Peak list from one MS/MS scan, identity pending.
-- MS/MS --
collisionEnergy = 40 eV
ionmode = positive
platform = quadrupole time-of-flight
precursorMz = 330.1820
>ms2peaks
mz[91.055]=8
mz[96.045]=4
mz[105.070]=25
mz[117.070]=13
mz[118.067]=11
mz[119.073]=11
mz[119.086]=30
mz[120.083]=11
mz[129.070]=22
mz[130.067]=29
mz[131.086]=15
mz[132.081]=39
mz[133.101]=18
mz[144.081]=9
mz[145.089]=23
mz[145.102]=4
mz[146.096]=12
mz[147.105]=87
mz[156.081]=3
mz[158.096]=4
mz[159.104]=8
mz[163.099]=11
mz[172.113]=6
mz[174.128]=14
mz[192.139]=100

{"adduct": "[M+H]+", "formula": "C18H23N3O3", "smiles": "C1COC(c2ccc(CC)cc2)CN1C(=O)NCc1cc(C)no1"}
